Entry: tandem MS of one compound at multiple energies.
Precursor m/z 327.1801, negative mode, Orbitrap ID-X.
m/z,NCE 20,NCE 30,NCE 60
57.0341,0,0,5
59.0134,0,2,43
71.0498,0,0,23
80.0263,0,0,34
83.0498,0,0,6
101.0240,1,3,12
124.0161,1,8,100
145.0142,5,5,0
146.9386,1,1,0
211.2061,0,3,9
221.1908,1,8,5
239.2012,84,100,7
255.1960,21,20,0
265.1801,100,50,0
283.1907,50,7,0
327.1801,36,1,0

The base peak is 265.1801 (C16H25O3-) when the collision energy is low and 124.0161 (C6H4O3-) when it is high.
ADDUCT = [M-H]-
FRAGMENTS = 283.1907 C16H27O4-; 265.1801 C16H25O3-; 255.1960 C15H27O3-; 239.2012 C15H27O2-; 124.0161 C6H4O3-; 101.0240 C4H5O3-; 80.0263 C5H4O-; 71.0498 C4H7O-
FORMULA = C17H28O6
SMILES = CCCCCCCCCCC(C(=O)O)C1(C(=O)O)CCC(=O)O1
NAME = Spiculisporic acid
